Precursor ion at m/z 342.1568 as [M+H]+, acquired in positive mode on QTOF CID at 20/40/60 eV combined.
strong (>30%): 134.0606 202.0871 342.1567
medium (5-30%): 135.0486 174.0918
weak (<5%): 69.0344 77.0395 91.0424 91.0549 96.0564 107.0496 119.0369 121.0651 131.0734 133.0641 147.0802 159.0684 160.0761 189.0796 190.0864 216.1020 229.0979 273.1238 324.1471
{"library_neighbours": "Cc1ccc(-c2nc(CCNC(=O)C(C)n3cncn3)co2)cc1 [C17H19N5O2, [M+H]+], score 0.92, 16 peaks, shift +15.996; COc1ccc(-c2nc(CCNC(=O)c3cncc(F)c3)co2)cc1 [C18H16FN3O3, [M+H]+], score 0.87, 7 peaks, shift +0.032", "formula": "C17H19N5O3", "precursor_ion": "C17H20N5O3+", "smiles": "COc1ccc(-c2nc(CCNC(=O)C(C)n3cncn3)co2)cc1"}
